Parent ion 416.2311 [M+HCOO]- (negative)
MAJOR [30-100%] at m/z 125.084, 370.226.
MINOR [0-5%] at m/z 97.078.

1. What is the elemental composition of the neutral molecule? C20H29N5O2
2. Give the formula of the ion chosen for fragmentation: C21H30N5O4-
3. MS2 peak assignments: 370.226 C20H28N5O2-, 125.084 C5H9N4-
4. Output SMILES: COc1ccc(C2(NC(=O)C(C)n3nnnc3C(C)(C)C)CCCC2)cc1
5. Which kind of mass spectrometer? Bruker timsTOF Pro 2
6. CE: 20/40/60 eV combined
7. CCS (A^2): 199.1
